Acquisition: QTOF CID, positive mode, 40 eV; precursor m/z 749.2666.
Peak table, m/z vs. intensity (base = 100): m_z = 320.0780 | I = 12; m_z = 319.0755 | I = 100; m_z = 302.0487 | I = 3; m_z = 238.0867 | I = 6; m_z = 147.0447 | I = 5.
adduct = [2M+H]+
neutral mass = 374.1300
formula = C19H22N2O4S
fragments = 238.0867 C15H12NO2+, 147.0447 C9H7O2+
rdbe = 10
groups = amide, sulfonamide, benzene ring
smiles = CC(C)(C)NS(=O)(=O)c1cccc(NC(=O)c2ccc3c(c2)CCO3)c1
